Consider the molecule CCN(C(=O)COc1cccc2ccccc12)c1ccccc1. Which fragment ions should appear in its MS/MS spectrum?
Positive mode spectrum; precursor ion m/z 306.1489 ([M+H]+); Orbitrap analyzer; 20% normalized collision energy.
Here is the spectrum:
[70.0649,3], [92.0618,10], [94.0649,2], [121.0884,3], [122.0962,41], [134.0962,22], [135.0677,16], [157.0645,34], [162.0912,21], [163.0989,15], [185.0595,100], [306.1487,37]
